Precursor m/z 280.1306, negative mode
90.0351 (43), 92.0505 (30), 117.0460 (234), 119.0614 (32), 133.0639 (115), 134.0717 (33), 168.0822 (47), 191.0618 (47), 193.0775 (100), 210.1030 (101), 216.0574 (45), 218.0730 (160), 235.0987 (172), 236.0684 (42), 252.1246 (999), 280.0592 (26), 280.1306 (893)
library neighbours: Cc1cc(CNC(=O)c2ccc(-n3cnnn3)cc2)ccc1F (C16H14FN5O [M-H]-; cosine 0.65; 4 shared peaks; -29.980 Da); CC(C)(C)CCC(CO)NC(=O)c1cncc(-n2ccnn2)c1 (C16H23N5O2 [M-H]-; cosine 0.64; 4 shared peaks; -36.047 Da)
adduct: [M-H]-
neutral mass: 281.1389
formula: C14H15N7
neutral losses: N2 (nitrogen) to 252.1246
class: Benzenoids > Benzene and substituted derivatives > Phenylhydrazines
smiles: N=C(N)c1ccc(N=NNc2ccc(C(=N)N)cc2)cc1
name: Diminazene
instrument: Orbitrap ID-X
collision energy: NCE 20/30/60 merged
